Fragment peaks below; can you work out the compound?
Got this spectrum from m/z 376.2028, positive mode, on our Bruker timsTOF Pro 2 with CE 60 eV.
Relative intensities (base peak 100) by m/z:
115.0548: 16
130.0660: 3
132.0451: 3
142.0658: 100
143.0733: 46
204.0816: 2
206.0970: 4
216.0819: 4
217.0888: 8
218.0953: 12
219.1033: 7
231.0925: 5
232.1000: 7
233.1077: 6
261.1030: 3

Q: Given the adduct [M+H]+, what is the neutral mass? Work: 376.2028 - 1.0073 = 375.1955 Da.
Against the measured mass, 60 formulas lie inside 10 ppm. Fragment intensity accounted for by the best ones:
C20H26FN3O3 -0.8 ppm, 83%
C23H25N3O2 +2.3 ppm, 92%
C16H22FN9O +6.4 ppm, 84%
Formula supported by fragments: C23H25N3O2, +2.3 ppm, RDBE 13.
The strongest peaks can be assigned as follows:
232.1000 C16H12N2+, loss of C7H14NO2
218.0953 C16H12N+, loss of C7H14N2O2
217.0888 C16H11N+, loss of C7H15N2O2
143.0733 C10H9N+, loss of C13H17N2O2
142.0658 C10H8N+, loss of C13H18N2O2
The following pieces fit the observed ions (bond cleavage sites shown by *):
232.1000 *c1cccc(NCc2cnc3ccccc3c2)c1
143.0733 *Cc1cnc2ccccc2c1
142.0658 *Cc1cnc2ccccc2c1
Confirmed: O=C(c1cccc(NCc2cnc3ccccc3c2)c1)N1CCC(CO)CC1 (C23H25N3O2).
